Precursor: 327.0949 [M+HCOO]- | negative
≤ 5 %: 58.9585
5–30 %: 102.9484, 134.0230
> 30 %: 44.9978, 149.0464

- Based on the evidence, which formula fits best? C11H14N4O5
- What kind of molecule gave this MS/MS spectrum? Nucleosides, nucleotides, and analogues / Purine nucleosides
- Canonical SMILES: c1(=O)c2ncn(C3OC(CO)C(O)C3O)c2ncn1C
- Record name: 1-Methylinosine
- Instrument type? Orbitrap ID-X
- CE: 60% (normalized)
